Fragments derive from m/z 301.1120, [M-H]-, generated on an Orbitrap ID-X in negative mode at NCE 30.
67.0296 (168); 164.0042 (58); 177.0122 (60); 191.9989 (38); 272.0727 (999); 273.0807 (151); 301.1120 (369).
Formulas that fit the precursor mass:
C12H24F2O2S2 (+2.3 ppm), C15H18N4OS (-2.8 ppm), C9H17F3N4O4 (-3.0 ppm), C15H15FN4O2 (+4.5 ppm); 20 CHNOPSFCl formulas within 5 ppm
Neutral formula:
C15H18N4OS
Characteristic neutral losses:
C2H4 (ethylene) to 273.0807
Putative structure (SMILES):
CCOc1cccc2sc(NCCCn3ccnc3)nc12
